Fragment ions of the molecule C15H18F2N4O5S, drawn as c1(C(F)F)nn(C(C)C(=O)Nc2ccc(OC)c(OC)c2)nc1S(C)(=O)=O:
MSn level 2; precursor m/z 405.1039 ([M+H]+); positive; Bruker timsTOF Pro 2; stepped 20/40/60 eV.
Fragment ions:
mz,intensity,formula
134.060,29,C8H8NO+
138.055,64,C7H8NO2+
149.083,24,
153.079,63,
162.055,63,C9H8NO2+
164.071,20,C9H10NO2+
177.079,100,
180.102,40,C10H14NO2+
208.097,48,C11H14NO3+
224.031,23,
387.094,24,C15H17F2N4O4S+
405.105,82,C15H19F2N4O5S+
